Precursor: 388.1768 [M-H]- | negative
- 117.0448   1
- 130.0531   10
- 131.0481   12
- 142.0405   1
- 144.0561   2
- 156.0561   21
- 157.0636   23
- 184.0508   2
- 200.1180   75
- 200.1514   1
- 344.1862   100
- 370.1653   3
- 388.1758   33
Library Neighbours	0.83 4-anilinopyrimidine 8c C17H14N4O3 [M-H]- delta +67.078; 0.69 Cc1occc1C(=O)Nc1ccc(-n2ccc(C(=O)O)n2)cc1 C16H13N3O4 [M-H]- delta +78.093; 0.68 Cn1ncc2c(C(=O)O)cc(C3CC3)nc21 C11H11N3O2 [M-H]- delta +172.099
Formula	C22H23N5O2
Smiles	O=C(O)c1ccccc1Nc1ccnc(Nc2ccc(N3CCCCC3)cc2)n1
Instrument	Orbitrap ID-X, MSn scans merged into one pseudo-MS2
Collision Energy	stepped or merged NCE 20/30/40/60
